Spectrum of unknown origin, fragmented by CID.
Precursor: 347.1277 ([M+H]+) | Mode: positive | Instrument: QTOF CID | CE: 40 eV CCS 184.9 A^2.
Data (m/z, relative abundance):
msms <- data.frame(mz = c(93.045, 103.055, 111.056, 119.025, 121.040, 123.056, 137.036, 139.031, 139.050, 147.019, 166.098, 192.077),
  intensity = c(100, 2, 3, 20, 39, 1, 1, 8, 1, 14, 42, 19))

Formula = C17H19ClN4O2
Smiles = CC(NC(=O)Nc1ccnc(C(=O)N(C)C)c1)c1ccc(Cl)cc1
